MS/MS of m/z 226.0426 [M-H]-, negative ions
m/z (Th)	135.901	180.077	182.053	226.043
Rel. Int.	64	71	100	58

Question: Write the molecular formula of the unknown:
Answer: C9H7F2N3O2
Question: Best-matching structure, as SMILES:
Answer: Cc1cc(C(F)F)n2ncc(C(=O)O)c2n1
Question: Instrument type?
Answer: Orbitrap ID-X
Question: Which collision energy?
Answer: NCE 15/20/60 merged
